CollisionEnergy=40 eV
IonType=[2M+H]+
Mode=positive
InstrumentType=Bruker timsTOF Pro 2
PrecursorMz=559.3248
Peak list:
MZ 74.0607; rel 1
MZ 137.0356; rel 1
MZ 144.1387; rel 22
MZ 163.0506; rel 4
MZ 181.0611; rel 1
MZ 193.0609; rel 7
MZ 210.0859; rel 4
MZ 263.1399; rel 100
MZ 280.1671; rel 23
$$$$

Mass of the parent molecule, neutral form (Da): 279.1583. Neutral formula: C14H21N3O3. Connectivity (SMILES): C(C)(C)(C)C1CN(C(=O)c2ccc(C(N)=O)[nH]2)CCO1. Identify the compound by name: 5-(2-tert-butylmorpholine-4-carbonyl)-1H-pyrrole-2-carboxamide.
